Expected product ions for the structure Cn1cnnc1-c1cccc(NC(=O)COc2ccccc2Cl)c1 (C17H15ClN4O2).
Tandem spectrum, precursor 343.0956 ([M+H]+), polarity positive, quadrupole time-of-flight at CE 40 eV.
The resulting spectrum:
BEGIN PEAKS
147.0795 (25)
158.0720 (24) C9H8N3+
173.0950 (54)
174.0908 (165)
187.0981 (41) C10H11N4+
215.0932 (1000) C11H11N4O+
343.0957 (21) C17H16ClN4O2+
END PEAKS
Ion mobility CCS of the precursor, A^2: 184.2
